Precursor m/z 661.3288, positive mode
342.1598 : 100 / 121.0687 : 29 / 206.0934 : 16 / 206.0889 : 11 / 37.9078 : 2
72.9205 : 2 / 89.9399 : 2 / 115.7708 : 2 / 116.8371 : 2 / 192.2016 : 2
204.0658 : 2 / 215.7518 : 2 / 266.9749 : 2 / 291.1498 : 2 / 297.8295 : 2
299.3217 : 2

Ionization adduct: [2M+Na]+. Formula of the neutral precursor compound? C17H22FN3O2. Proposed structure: Cc1cc(F)ccc1C(C)n1cc(CC2(O)CCOCC2)nn1. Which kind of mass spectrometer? Bruker timsTOF Pro 2. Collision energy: 60 eV. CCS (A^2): 250.5.
